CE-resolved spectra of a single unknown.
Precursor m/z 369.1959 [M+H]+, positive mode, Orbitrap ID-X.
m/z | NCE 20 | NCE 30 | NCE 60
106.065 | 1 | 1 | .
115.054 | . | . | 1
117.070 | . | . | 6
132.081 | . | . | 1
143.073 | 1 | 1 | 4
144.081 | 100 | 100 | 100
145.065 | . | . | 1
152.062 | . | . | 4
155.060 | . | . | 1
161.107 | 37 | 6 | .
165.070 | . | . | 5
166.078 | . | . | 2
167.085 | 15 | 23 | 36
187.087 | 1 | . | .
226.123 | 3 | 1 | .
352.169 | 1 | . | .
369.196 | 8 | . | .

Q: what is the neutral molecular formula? C25H24N2O. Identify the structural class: Diphenylmethanes. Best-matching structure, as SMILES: C(CC(=O)NCCc1c[nH]c2ccccc12)(c1ccccc1)c1ccccc1.
